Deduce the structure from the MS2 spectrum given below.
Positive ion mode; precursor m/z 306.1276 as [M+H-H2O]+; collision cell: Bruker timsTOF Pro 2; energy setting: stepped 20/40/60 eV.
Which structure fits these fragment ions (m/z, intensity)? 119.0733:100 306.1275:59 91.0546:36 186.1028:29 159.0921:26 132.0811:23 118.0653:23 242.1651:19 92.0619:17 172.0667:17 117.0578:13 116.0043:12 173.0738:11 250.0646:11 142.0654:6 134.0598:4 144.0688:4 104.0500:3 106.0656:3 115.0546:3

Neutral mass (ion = [M+H-H2O]+): 306.1276 + 17.0033 = 323.1309 Da.
How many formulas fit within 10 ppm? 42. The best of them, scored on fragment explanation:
C13H15F2N7O +0.8 ppm, 83%
C15H21N3O3S +1.6 ppm, 100%
C9H22N7O2PS +4.8 ppm, 95%
C15H18FN3O4 +8.5 ppm, 81%
C10H19F2N7OS -9.6 ppm, 81%
C15H21N3O3S is favoured by the fragmentation data (+1.6 ppm; RDBE 7).
Observed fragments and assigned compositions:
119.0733 C8H9N+, loss of C7H11N2O2S
118.0653 C8H8N+, loss of C7H12N2O2S
117.0578 C8H7N+, loss of C7H13N2O2S
92.0619 C7H8+, loss of C8H12N3O2S
91.0546 C7H7+, loss of C8H13N3O2S; benzyl/tropylium
Q: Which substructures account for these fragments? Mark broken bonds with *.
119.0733 *Cc1ccc(C)c(N*)c1
118.0653 *Cc1ccc(C)c(N*)c1
117.0578 *Cc1ccc(C)c(N*)c1
92.0619 *c1ccc(C)c(*)c1
So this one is 1-(butan-2-yl)-N-[5-(hydroxymethyl)-2-methylphenyl]-1H-imidazole-4-sulfonamide, C15H21N3O3S, with SMILES CCC(C)n1cnc(S(=O)(=O)Nc2cc(CO)ccc2C)c1.
